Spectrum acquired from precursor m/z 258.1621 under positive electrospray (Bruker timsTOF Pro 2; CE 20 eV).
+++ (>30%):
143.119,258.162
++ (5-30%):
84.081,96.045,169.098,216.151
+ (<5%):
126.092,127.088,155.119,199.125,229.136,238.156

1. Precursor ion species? [M+H]+
2. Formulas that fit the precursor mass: C14H24ClNO (+0.7 ppm), C9H21F2N3O3 (-1.1 ppm), C12H20FN3O2 (+3.4 ppm), C12H23N3OS (-5.3 ppm); 7 CHNOPSFCl formulas within 10 ppm
3. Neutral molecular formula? C12H20FN3O2
4. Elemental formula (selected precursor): C12H21FN3O2+
5. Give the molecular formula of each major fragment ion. 238.156 C12H20N3O2+; 229.136 C11H18FN2O2+; 216.151 C10H19FN3O+; 199.125 C10H16FN2O+; 169.098 C8H13N2O2+; 155.119 C8H15N2O+; 143.119 C7H15N2O+; 84.081 C5H10N+
6. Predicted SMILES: CC(=O)NC1CCCN(C(=O)C2(F)CCNC2)C1
